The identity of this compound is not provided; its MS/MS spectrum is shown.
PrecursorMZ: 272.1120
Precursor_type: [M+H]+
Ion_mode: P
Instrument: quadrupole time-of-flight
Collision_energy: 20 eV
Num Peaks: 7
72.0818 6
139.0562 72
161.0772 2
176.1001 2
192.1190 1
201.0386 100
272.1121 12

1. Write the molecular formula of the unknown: C13H18FNO2S
2. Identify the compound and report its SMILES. C=C(C)CNC(C)c1ccc(S(C)(=O)=O)c(F)c1
